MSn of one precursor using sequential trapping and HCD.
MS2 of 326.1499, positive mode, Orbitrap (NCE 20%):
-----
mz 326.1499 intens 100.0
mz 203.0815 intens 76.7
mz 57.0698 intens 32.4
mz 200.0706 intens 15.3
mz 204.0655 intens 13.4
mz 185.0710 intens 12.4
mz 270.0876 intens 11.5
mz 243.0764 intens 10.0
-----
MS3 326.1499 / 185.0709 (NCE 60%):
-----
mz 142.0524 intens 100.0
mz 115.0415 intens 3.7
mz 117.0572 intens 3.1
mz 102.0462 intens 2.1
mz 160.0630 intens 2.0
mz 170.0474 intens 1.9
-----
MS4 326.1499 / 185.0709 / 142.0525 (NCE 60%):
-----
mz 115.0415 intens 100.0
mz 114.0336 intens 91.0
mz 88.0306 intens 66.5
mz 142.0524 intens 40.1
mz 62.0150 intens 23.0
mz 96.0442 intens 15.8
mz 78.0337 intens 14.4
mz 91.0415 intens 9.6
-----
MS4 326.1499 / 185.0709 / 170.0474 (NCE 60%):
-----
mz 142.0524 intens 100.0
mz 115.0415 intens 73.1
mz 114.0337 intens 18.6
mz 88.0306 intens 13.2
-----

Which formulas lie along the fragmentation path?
C18H20N3O3+, minus C7H11NO2 gives C11H9N2O+, minus C2H3O gives C9H6N2+
C18H20N3O3+, minus C7H11NO2 gives C11H9N2O+, minus CH3 gives C10H6N2O+
Adduct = [M+H]+
Formula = C18H19N3O3
Smiles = COc1ccc2nccc(C(=O)Nc3cc(C(C)(C)C)no3)c2c1
